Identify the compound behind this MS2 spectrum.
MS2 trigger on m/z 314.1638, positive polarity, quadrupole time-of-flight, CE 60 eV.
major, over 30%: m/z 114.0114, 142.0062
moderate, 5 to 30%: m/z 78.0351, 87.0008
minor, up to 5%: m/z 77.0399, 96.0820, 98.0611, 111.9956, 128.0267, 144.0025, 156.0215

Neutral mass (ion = [M+H]+): 314.1638 - 1.0073 = 313.1565 Da.
Mass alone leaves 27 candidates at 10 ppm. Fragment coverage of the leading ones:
C13H23N5O2S -2.3 ppm, 99%
C15H24ClN3O2 +2.6 ppm, 99%
C14H24N3O3P +3.2 ppm, 99%
Both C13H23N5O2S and C15H24ClN3O2 rationalize the MS/MS pattern to the same extent, and the correct formula is C15H24ClN3O2 (+2.6 ppm, RDBE 5).
Product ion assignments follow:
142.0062 C6H5ClNO+, loss of C9H20N2O
114.0114 C5H5ClN+, loss of C10H20N2O2
96.0820 C6H10N+, loss of C9H15ClN2O2
78.0351 C5H4N+, loss of C10H21ClN2O2
Annotated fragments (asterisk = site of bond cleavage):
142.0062 *C(=O)c1cc(Cl)cn1C
114.0114 *c1cc(Cl)cn1C
78.0351 *c1cc(*)n(C)c1
Output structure OCC1(NC(C)C)CCN(C(=O)c2cc(Cl)cn2C)CC1, formula C15H24ClN3O2.
